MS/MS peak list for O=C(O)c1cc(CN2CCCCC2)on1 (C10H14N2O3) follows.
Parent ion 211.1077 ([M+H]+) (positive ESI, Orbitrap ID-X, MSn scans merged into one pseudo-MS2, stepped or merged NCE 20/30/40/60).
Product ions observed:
- intense [above 30% of base peak]: 98.0963, 211.1077
- moderate [5-30%]: 41.0386, 42.0338, 55.0542, 70.0650, 84.0806, 124.1122, 167.1179
- faint [below 5%]: 44.0495, 69.0698, 127.0991
